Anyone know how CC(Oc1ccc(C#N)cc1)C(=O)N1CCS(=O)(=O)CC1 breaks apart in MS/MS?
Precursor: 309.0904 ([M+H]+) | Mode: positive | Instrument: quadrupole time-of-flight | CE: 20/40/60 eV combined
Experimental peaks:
Product m/z: 91.054; 102.034; 116.050; 118.066; 119.049; 128.050; 136.043; 146.061
int: 12; 36; 11; 17; 9; 13; 25; 100
CCS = 176.4
